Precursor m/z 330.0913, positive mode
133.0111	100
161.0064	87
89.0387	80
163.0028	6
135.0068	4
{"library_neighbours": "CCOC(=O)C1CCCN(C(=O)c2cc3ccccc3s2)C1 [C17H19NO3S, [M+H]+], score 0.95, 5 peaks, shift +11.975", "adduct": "[M+H]+", "candidate_formulas": "C16H13ClFN5 (-1.0 ppm), C16H15N3O3S (+1.9 ppm), C10H16N7O2PS (+5.0 ppm); 70 CHNOPSFCl formulas within 10 ppm", "formula": "C16H15N3O3S", "fragments": "161.0064 C9H5OS+, 133.0111 C8H5S+", "smiles": "n1nc(C2COCCN2C(=O)c2cc3ccccc3s2)oc1C", "name": "4-(1-benzothiophene-2-carbonyl)-3-(5-methyl-1,3,4-oxadiazol-2-yl)morpholine", "instrument": "Bruker timsTOF Pro 2", "collision_energy": "60 eV", "ccs": "175.6"}
